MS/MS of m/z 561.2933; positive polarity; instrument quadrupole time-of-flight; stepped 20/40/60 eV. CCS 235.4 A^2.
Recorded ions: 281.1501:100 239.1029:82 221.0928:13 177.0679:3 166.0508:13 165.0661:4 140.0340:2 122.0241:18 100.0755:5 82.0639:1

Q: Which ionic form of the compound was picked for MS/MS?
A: [2M+H]+
Q: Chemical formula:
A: C14H20N2O4
Q: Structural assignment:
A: CC(C)OCC1CN(C(=O)c2cc[nH]c(=O)c2)CCO1
